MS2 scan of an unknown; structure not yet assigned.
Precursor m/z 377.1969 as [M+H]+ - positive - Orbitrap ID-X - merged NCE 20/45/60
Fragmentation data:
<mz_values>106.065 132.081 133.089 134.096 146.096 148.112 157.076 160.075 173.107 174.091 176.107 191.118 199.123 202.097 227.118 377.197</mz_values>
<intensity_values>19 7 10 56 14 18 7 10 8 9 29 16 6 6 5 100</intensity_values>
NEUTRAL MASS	376.1899
PRECURSOR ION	C22H25N4O2+
FORMULA	C22H24N4O2
RDBE	13
SMILES	CN(C)c1cccc(CCc2nc(C3CC(=O)N(c4ccccc4)C3)no2)c1
